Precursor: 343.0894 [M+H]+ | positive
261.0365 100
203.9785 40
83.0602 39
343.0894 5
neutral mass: 342.0820
formula: C13H18N4O3S2
smiles: Cc1cc(S(N)(=O)=O)sc1C(=O)NCCCn1ccnc1C
instrument: Orbitrap ID-X
collision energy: NCE 30%
